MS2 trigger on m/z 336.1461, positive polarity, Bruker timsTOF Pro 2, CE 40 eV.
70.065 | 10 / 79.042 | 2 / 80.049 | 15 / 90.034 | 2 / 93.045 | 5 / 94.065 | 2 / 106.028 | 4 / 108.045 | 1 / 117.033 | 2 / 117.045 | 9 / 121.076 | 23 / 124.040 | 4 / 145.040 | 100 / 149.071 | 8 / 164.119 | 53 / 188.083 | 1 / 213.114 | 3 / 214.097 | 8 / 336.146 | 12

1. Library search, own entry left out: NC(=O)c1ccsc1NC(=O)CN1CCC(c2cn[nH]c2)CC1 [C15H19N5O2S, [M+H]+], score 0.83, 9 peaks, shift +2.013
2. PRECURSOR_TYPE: [M+H]+
3. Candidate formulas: C15H18FN5O3 (-1.6 ppm), C18H17N5O2 (+1.8 ppm), C15H21ClF3N3 (+3.6 ppm), C15H18F5N3 (-9.7 ppm); 50 CHNOPSFCl formulas within 10 ppm
4. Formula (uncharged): C18H17N5O2
5. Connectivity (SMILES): O=C(c1ccncc1)N1CCN(C(=O)c2ccc3[nH]ncc3c2)CC1
